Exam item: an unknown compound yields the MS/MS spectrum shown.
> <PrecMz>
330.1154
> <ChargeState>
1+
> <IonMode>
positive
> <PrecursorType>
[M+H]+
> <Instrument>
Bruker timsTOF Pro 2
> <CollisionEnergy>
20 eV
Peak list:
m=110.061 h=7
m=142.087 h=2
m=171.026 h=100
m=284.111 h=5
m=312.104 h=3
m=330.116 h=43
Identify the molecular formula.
C15H17F2NO5
Give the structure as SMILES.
COCC1(C(=O)O)CCN(C(=O)c2c(F)ccc(F)c2OC)C1
Which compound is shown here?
1-(3,6-difluoro-2-methoxybenzoyl)-3-(methoxymethyl)pyrrolidine-3-carboxylic acid
